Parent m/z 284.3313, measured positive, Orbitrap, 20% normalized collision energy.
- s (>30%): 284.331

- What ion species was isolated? [M]+
- State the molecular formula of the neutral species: C19H42N+
